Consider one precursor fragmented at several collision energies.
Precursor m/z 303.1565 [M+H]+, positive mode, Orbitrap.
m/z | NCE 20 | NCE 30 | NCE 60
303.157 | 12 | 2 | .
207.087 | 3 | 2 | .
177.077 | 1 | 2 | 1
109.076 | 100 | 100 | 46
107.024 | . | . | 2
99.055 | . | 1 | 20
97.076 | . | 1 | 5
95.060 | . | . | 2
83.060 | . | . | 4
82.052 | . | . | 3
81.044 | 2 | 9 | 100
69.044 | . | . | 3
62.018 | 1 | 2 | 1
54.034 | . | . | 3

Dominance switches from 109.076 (C6H9N2+) to 81.044 (C4H5N2+) across the collision energy range.
Fragmentation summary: 109.076 C6H9N2+; 81.044 C4H5N2+. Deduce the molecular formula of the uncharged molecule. C14H18N6O2. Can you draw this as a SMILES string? CCn1nccc1CN(CCO)c1ncnc2onc(C)c12.
